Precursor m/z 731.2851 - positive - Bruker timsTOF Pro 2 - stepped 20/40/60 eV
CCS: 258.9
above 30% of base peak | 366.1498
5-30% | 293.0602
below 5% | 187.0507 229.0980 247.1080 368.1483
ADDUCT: [2M+H]+
FORMULA: C17H23N3O4S
NAME: 6-(diethylsulfamoyl)-2-hydroxy-N-(propan-2-yl)quinoline-4-carboxamide
SMILES: CCN(CC)S(=O)(=O)c1ccc2nc(O)cc(C(=O)NC(C)C)c2c1
